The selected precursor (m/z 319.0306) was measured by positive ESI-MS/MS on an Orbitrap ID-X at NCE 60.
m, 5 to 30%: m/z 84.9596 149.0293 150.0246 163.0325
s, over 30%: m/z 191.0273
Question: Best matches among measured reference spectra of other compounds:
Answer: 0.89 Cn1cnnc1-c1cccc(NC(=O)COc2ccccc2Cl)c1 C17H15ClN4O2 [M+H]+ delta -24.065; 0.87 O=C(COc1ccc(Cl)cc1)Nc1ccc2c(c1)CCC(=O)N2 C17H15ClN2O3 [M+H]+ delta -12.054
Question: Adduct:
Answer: [M+H]+
Question: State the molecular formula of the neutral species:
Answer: C15H11ClN2O2S
Question: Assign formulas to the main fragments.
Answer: 191.0273 C9H7N2OS+, 163.0325 C8H7N2S+, 150.0246 C7H6N2S+
Question: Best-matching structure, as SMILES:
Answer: O=C(COc1ccc(Cl)cc1)Nc1ccc2ncsc2c1
